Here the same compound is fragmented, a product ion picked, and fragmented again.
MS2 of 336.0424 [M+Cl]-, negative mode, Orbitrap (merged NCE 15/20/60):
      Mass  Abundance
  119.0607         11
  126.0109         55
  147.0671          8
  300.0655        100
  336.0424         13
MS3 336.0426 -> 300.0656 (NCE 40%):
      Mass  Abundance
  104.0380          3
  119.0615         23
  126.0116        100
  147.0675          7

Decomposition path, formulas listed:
C14H12Cl2N5O- -(ClH)-> C14H11ClN5O-
Question: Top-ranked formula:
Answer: C14H12ClN5O
Question: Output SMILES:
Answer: Cn1nnc2cc(NC(=O)Nc3ccc(Cl)cc3)ccc21
